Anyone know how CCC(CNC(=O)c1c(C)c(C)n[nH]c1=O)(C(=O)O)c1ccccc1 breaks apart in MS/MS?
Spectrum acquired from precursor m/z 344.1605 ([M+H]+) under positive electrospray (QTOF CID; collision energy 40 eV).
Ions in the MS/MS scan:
>30%: 151.0510 [C7H7N2O2+]. 5-30%: 131.0865 [C10H11+] / 280.1463 [C17H18N3O+] / 180.0777 [C8H10N3O2+] / 91.0553 [C7H7+] / 148.1129 [C10H14N+]. <5%: 95.0502 / 169.0617 / 168.0779 [C7H10N3O2+] / 150.0670 [C7H8N3O+].
Ion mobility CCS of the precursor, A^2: 175.9
